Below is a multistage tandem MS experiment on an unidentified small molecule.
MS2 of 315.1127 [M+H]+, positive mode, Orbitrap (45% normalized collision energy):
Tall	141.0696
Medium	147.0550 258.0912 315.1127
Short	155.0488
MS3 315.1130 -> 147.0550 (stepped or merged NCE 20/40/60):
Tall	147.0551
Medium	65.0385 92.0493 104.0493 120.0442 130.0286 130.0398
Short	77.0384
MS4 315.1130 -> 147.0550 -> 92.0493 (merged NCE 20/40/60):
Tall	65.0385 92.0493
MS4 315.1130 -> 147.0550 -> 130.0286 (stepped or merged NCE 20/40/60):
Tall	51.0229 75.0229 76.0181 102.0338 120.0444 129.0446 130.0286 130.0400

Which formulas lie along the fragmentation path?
C20H15N2O2+ -(C12H8O)-> C8H7N2O+ -(C2HNO)-> C6H6N+
C20H15N2O2+ -(C12H8O)-> C8H7N2O+ -(H3N)-> C8H4NO+
Formula	C20H14N2O2
Smiles	O=C(Cn1cnc2ccccc2c1=O)c1ccc2ccccc2c1
